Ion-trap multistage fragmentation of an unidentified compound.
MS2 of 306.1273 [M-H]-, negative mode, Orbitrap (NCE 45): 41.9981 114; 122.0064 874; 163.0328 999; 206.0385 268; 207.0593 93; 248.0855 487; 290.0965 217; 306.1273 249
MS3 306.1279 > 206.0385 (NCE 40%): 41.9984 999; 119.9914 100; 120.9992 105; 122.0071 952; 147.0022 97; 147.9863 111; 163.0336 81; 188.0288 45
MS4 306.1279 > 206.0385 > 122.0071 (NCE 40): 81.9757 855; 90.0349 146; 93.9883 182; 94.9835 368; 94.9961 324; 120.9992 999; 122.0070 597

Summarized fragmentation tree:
C15H20N3O2S- -(C6H12O)-> C9H8N3OS-
Formula: C15H21N3O2S
Smiles: N(C(=O)c1cc(-c2csc(C)n2)c[nH]1)C(C)(C)C(C)(C)O
